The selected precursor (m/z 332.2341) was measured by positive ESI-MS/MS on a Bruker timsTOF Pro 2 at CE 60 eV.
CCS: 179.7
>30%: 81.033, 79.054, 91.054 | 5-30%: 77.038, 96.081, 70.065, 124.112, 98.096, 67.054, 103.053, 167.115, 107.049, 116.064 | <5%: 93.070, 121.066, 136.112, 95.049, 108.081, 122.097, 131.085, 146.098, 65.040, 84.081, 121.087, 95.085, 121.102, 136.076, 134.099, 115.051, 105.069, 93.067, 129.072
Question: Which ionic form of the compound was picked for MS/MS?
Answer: [M+H]+
Question: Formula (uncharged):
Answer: C19H29N3O2
Question: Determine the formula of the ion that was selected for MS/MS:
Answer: C19H30N3O2+
Question: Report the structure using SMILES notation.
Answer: O=C(NC1CCN(C2CC2)CC1)N1CCCCCC1c1ccco1
